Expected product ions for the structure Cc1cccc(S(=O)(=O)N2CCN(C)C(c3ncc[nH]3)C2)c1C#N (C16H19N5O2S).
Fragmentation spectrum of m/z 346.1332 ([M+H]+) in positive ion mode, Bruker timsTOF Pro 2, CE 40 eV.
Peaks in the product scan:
| m/z | rel. int. |
|---|---|
| 278.097 | 9 |
| 214.135 | 3 |
| 199.111 | 3 |
| 197.108 | 7 |
| 171.093 | 7 |
| 97.077 | 100 |
| 82.053 | 4 |
| 69.046 | 4 |
